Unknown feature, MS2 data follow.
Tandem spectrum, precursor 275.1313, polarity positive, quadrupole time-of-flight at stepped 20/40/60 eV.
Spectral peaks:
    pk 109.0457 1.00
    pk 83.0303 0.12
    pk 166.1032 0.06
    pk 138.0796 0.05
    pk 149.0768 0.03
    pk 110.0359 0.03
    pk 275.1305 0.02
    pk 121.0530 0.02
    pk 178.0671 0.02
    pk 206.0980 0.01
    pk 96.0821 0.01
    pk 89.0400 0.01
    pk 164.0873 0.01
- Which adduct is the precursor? [M+H]+
- From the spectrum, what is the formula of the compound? C14H15FN4O
- Output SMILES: c1(C(=O)N(Cc2ccccc2F)C2CC2)n[nH]nc1C
- Name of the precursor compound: N-cyclopropyl-N-[(2-fluorophenyl)methyl]-5-methyl-2H-1,2,3-triazole-4-carboxamide
